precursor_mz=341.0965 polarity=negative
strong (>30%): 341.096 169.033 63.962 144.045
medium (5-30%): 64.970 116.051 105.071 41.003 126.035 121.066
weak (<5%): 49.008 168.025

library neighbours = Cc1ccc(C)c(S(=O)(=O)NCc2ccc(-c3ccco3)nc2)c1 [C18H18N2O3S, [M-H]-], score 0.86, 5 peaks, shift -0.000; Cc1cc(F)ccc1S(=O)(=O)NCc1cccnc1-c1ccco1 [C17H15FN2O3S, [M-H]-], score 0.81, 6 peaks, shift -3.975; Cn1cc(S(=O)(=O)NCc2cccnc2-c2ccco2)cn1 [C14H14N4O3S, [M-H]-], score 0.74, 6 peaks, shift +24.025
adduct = [M-H]-
neutral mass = 342.1038
formula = C18H18N2O3S
smiles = Cc1ccc(S(=O)(=O)NCc2cncc(-c3ccco3)c2)cc1C
instrument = Orbitrap ID-X, MSn scans merged into one pseudo-MS2
collision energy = stepped or merged NCE 20/40/45/60
